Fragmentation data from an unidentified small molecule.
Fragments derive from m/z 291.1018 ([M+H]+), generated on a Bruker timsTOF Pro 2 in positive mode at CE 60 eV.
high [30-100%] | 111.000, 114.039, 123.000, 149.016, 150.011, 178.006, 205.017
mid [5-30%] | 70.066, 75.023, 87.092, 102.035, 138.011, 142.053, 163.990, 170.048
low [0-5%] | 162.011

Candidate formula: C14H15ClN4O. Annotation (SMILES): NC1CCN(C(=O)c2c[nH]nc2-c2ccccc2Cl)C1. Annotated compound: (3R)-1-[3-(2-chlorophenyl)-1H-pyrazole-4-carbonyl]pyrrolidin-3-amine.
